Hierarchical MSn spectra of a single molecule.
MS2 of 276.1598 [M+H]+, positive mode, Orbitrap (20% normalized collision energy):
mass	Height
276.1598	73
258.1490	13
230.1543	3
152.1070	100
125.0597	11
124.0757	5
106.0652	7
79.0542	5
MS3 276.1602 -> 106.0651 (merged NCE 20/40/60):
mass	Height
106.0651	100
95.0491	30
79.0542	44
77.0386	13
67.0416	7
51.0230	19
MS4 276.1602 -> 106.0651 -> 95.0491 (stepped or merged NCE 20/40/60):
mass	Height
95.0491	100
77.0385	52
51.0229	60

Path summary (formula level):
C16H22NO3+ -(C9H14O3)-> C7H8N+
- Which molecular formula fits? C16H21NO3
- Elucidated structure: O=C(O)C1CC=CC(NC(=O)C2CC3C=CC2CC3)C1
